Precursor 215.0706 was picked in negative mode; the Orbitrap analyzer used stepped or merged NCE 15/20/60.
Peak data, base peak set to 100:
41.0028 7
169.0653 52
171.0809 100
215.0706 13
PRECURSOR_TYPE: [M-H]-. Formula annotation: C13H12O3. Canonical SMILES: CC(O)(C(=O)O)c1cccc2ccccc12. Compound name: 2-hydroxy-2-(naphthalen-1-yl)propanoic acid.
